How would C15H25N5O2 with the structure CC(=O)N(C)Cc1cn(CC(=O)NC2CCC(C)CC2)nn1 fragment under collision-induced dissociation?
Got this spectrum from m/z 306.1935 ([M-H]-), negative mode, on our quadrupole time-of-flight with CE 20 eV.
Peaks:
<m_z>205.1348 306.1938 72.0457 167.0943 109.0411 177.1404 203.1182 179.1200</m_z>
<y>999 665 390 190 182 87 68 35</y>
Ion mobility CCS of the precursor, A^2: 186.4
